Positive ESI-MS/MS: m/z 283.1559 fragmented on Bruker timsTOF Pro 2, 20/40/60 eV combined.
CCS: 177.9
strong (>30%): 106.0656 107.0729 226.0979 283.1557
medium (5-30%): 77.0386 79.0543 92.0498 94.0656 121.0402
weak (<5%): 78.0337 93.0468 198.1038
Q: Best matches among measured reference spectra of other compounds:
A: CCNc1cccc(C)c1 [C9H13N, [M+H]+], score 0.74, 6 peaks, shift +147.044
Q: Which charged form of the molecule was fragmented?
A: [M+H]+
Q: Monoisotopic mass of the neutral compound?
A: 282.1481
Q: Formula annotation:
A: C16H18N4O
Q: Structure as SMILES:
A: C=CCNC(=O)c1ccc(NCc2ccc(C)nc2)nc1
